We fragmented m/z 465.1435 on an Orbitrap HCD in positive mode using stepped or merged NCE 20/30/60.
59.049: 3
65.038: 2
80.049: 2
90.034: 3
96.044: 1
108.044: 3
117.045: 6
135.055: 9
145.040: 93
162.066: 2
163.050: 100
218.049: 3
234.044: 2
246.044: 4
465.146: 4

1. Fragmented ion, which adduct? [M+H]+
2. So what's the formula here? C23H21ClN6O3
3. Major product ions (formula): 246.044 C12H9ClN3O+, 163.050 C8H7N2O2+, 145.040 C8H5N2O+, 135.055 C7H7N2O+, 117.045 C7H5N2+
4. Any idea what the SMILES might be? COCCOc1nc(-c2ccc(Cl)nc2)nc2c1CN(C(=O)c1ncn3ccccc13)CC2
5. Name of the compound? THPP-1
